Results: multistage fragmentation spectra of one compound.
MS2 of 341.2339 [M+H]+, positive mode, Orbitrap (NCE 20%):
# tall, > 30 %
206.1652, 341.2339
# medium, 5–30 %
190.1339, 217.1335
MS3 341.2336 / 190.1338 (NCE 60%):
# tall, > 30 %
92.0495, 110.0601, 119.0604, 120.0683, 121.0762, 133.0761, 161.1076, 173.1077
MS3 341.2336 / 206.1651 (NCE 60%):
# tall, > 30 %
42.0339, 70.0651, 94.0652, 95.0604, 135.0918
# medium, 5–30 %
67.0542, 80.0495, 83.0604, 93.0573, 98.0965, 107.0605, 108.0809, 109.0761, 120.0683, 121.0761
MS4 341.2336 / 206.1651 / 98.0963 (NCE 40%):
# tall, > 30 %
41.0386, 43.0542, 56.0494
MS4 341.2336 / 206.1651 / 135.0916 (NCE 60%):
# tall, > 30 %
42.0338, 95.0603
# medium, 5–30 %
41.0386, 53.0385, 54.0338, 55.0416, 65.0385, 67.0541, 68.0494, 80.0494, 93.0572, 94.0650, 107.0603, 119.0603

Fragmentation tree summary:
C20H29N4O+, minus C9H13NO gives C11H16N3+
C20H29N4O+, minus C8H9NO gives C12H20N3+, minus C6H8N2 gives C6H12N+
C20H29N4O+, minus C8H9NO gives C12H20N3+, minus C4H9N gives C8H11N2+
formula: C20H28N4O
smiles: CCC(C(=O)Nc1ccc(C)cc1)N1CCC(c2ccn(C)n2)CC1
